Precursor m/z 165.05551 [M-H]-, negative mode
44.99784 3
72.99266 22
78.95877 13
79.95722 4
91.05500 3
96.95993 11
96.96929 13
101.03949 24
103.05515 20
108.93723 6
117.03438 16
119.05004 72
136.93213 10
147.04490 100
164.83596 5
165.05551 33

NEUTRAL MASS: 166.0630
FORMULA: C9H10O3
NEUTRAL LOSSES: H2O (water) to 147.04490, CH2O2 (formic acid (or H2O + CO)) to 119.05004, C7H8 (toluene) to 72.99266
GROUPS: carboxylic acid; alcohol; benzene ring
NAME: DL-3-Phenyllactic acid
SMILES: O=C(O)C(O)Cc1ccccc1
REPORTED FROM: Grosmannia huntii, Grosmannia crassivaginata
INSTRUMENT: Orbitrap ID-X, MSn scans merged into one pseudo-MS2
COLLISION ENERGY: stepped or merged NCE 20/30/40/60
